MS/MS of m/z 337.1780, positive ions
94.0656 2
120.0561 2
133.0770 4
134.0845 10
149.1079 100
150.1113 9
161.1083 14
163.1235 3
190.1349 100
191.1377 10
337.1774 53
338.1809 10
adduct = [M+H]+
neutral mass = 336.1699
candidate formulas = C15H29O6P (+1.6 ppm), C10H22ClFN10 (+1.7 ppm), C18H20N6O (+2.6 ppm), C17H30ClFOS (+5.1 ppm); 39 CHNOPSFCl formulas within 10 ppm
formula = C18H20N6O
smiles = Cn1c(C2CC2)nc2c1CCN(Cc1nc(-c3ccccn3)no1)C2
name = 2-[5-({2-cyclopropyl-1-methyl-1H,4H,5H,6H,7H-imidazo[4,5-c]pyridin-5-yl}methyl)-1,2,4-oxadiazol-3-yl]pyridine
instrument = Bruker timsTOF Pro 2
collision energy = 20/40/60 eV combined
ccs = 249.0
